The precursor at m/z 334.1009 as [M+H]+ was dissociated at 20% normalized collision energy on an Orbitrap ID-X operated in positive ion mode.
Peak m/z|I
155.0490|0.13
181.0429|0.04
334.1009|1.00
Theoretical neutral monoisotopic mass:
333.0936
Suggest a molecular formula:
C19H15N3OS
Fragment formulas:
155.0490 C11H7O+
Report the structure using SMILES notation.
Cc1cc(C)c2sc(NC(=O)c3ccc4ccccc4c3)nc2n1
